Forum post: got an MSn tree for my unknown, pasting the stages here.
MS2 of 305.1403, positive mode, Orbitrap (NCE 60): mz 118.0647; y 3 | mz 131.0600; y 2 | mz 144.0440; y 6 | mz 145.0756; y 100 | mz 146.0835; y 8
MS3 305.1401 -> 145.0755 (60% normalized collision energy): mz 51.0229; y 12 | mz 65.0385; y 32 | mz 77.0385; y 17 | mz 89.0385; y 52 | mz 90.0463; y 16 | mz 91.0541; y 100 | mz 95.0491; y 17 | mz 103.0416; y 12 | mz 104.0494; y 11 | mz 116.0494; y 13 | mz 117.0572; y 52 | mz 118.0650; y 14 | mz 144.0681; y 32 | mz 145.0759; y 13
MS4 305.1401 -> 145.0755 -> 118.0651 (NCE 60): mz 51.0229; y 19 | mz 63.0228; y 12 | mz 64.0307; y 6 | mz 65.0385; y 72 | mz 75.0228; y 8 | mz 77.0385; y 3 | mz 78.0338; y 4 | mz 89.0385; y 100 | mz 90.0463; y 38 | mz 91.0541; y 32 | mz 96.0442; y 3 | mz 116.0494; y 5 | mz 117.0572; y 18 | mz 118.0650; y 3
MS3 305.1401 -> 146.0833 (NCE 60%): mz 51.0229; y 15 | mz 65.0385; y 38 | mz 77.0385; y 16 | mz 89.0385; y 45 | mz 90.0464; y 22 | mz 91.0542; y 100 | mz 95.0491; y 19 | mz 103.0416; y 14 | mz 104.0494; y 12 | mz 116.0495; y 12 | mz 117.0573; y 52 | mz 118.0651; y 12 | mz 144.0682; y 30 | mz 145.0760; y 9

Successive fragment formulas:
C18H17N4O+ -(C9H8N2O)-> C9H9N2+ -(CHN)-> C8H8N+
C18H17N4O+ -(C9H7N2O)-> C9H10N2+
Adduct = [M+H]+
Formula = C18H16N4O
Smiles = Cn1cnc2cc(CNC(=O)c3ccc4cc[nH]c4c3)ccc21
Name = N-[(1-METHYL-1H-1,3-BENZODIAZOL-5-YL)METHYL]-1H-INDOLE-6-CARBOXAMIDE
